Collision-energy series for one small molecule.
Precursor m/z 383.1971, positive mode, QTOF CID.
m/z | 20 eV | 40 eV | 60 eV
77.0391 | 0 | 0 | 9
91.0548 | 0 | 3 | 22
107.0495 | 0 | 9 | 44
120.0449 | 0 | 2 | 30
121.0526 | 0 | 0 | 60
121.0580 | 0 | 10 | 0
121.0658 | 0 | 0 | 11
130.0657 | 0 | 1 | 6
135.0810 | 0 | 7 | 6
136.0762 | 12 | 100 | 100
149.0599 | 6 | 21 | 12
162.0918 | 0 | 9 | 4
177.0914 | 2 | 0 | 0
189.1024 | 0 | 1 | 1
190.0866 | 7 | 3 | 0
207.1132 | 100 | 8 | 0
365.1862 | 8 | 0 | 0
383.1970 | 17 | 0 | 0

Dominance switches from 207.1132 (C11H15N2O2+) to 136.0762 (C8H10NO+) across the collision energy range.
ADDUCT	[M+H]+
FRAGMENTS	207.1132 C11H15N2O2+, 149.0599 C9H9O2+, 136.0762 C8H10NO+, 121.0658 C8H9O+, 121.0526 C7H7NO+, 120.0449 C7H6NO+, 107.0495 C7H7O+, 91.0548 C7H7+
FORMULA	C22H26N2O4
SMILES	CCOc1ccccc1CCC(=O)NC1CCN(c2ccccc2OC)C1=O
NAME	3-(2-ethoxyphenyl)-N-[1-(2-methoxyphenyl)-2-oxopyrrolidin-3-yl]propanamide
